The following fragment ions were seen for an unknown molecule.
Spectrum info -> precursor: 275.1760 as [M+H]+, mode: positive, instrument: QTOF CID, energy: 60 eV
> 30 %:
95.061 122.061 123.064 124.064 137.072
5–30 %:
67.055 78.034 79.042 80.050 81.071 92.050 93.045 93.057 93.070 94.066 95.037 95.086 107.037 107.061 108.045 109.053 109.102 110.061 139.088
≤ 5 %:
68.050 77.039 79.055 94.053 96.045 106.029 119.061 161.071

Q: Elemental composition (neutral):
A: C16H22N2O2
Q: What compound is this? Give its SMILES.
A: COc1cncc(CNC(=O)CC2CC3CCC2C3)c1
